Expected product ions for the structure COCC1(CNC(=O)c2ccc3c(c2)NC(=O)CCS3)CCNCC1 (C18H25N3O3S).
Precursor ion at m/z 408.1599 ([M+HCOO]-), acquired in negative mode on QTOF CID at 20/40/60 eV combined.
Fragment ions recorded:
362.155 (100) C18H24N3O3S-
334.122 (54) C16H20N3O3S-
205.008 (11) C9H5N2O2S-
178.033 (9) C9H8NOS-
150.002 (3) C7H4NOS-
148.994 (3) C7H3NOS-
Collision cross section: 201.9
